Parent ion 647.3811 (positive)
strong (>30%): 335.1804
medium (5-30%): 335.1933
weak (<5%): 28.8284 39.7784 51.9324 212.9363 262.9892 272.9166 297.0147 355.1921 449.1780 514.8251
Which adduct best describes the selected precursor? [2M+Na]+. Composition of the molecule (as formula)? C18H24N4O. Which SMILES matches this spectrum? n12c(nnc1C1CCCN(CCOc3ccccc3)C1)CCC2. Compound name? 1-(2-phenoxyethyl)-3-{5H,6H,7H-pyrrolo[2,1-c][1,2,4]triazol-3-yl}piperidine. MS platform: Bruker timsTOF Pro 2. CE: 60 eV. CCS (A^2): 234.0.
